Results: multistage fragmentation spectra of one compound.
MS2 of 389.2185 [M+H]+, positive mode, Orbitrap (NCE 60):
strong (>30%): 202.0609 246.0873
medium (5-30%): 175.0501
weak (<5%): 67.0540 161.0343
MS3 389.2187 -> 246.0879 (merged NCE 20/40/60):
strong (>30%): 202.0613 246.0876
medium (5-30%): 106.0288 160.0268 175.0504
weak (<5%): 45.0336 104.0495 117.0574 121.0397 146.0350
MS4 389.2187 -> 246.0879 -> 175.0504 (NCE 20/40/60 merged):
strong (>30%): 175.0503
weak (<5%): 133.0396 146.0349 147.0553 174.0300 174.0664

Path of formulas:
C20H29N4O4+ -(C8H17NO)-> C12H12N3O3+ -(C3H5NO)-> C9H7N2O2+
{"formula": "C20H28N4O4", "smiles": "C1COCCN1c1nc2ccc(NC(=O)NCC3(O)CCCCCC3)cc2o1"}
